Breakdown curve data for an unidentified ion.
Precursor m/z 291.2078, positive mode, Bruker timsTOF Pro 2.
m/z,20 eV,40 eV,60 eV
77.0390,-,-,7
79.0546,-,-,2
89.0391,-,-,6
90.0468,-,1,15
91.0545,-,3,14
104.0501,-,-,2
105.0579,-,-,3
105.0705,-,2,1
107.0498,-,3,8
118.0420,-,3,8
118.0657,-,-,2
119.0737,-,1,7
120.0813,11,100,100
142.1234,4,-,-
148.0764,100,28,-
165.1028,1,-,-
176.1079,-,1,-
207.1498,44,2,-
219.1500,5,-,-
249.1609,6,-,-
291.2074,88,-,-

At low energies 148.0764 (C9H10NO+) dominates the spectrum; 120.0813 (C8H10N+) does so at high energies.
1. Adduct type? [M+H]+
2. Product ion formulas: 207.1498 C12H19N2O+, 148.0764 C9H10NO+, 120.0813 C8H10N+, 91.0545 C7H7+, 90.0468 C7H6+
3. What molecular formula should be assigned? C17H26N2O2
4. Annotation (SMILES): c1cc(C(=O)NC)ccc1CN(C(C)C)C1CCOCC1
